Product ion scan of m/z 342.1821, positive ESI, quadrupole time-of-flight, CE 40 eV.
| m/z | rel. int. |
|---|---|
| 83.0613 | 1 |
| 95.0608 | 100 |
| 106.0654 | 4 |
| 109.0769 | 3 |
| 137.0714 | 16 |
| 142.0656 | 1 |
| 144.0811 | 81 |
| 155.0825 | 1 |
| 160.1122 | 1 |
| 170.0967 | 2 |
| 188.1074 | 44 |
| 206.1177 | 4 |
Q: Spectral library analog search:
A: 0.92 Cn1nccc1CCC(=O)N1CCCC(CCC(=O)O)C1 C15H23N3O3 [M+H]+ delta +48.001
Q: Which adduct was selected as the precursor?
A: [M+H]+
Q: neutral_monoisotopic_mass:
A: 341.1739
Q: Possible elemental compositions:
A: C12H29ClN5O2P (+0.2 ppm), C19H23N3O3 (+2.6 ppm), C9H27N9OS2 (-9.3 ppm); 41 CHNOPSFCl formulas within 10 ppm
Q: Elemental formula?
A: C19H23N3O3
Q: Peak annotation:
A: 188.1074 C12H14NO+; 144.0811 C10H10N+; 95.0608 C5H7N2+
Q: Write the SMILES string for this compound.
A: Cn1cc(CCC(=O)N2CC(CCC(=O)O)Cc3ccccc32)cn1
Q: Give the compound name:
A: 3-{1-[3-(1-methyl-1H-pyrazol-4-yl)propanoyl]-1,2,3,4-tetrahydroquinolin-3-yl}propanoic acid
